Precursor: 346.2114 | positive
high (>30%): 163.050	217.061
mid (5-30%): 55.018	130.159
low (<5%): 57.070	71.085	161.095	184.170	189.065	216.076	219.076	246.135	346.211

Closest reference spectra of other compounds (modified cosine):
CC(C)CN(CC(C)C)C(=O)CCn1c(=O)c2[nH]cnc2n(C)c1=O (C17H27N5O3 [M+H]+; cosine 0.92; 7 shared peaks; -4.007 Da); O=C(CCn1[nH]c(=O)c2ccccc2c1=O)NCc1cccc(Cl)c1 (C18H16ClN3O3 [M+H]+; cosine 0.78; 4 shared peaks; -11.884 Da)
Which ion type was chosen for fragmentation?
[M+H]+
Molecule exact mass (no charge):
345.2052
Which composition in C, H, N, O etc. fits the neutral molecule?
C19H27N3O3
Key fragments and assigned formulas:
217.061 C11H9N2O3+, 163.050 C8H7N2O2+, 130.159 C8H20N+
Report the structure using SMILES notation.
CCCCC(CC)CNC(=O)CCn1c(=O)[nH]c2ccccc2c1=O
MS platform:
Orbitrap ID-X
Which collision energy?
30% (normalized)
